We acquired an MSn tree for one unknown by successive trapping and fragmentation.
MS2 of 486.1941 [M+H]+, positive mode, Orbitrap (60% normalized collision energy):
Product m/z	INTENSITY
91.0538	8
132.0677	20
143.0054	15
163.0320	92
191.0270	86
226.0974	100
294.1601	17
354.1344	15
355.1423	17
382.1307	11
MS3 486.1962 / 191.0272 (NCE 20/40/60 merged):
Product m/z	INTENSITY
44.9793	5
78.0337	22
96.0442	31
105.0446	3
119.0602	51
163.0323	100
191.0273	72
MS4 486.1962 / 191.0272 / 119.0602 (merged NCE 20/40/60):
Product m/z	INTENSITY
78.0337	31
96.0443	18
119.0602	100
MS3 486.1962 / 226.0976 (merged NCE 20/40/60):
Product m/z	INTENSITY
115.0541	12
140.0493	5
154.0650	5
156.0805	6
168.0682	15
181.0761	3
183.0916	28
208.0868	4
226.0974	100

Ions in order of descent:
C27H28N5O2S+, minus C18H21N3O gives C9H7N2OS+, minus C2OS gives C7H7N2+
C27H28N5O2S+, minus C14H16N2OS gives C13H12N3O+
{"formula": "C27H27N5O2S", "smiles": "c1cccn2c(=O)cc(CSc3nc4c(-c5ccccc5)cn(C)c4c(=O)n3CCC(C)C)nc12"}
